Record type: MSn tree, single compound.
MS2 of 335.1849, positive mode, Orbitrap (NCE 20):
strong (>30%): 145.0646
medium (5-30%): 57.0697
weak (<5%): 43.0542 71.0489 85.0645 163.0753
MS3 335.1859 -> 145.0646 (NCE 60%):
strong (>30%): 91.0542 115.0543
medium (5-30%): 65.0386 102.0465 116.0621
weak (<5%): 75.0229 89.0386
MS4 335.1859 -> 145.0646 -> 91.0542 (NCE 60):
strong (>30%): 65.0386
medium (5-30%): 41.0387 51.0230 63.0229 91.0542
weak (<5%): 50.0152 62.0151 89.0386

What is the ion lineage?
C19H27O5+ -(C9H18O4)-> C10H9O+ -(C3H2O)-> C7H7+
Question: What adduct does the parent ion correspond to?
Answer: [M+H]+
Question: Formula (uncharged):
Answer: C19H26O5
Question: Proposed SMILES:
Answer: CCC(C)C(=O)Oc1cc(C)ccc1C1(COC(=O)C(C)C)CO1
